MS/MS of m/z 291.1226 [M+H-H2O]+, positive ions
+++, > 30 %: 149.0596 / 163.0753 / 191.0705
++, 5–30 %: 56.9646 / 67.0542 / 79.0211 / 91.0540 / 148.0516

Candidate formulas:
C16H20O6 (-0.3 ppm), C10H21FN6S2 (+1.9 ppm), C17H21FO2S (+4.1 ppm), C17H16N4O2 (-4.7 ppm); 19 CHNOPSFCl formulas within 5 ppm
What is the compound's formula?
C16H20O6
Label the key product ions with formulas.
191.0705 C11H11O3+; 163.0753 C10H11O2+; 149.0596 C9H9O2+
Unsaturation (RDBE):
7
Structure, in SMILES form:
COc1cc(OC)c2c(=O)oc(CC(O)CC(C)O)cc2c1
Which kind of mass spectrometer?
Orbitrap ID-X
CE:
NCE 60
